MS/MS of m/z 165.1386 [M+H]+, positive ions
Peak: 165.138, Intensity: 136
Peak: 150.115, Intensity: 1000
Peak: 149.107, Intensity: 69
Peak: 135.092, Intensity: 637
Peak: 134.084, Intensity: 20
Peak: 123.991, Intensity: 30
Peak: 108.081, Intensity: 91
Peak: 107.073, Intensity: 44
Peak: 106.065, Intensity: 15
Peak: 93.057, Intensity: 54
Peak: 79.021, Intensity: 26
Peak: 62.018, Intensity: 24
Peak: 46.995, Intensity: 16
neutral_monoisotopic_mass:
164.1313
Deduce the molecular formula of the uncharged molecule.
C10H16N2
Assign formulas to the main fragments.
150.115 C9H14N2+, 135.092 C8H11N2+, 108.081 C7H10N+
Annotation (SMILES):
CN(C)c1ccc(N(C)C)cc1
Instrument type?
Orbitrap ID-X
CE:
merged NCE 20/30/60
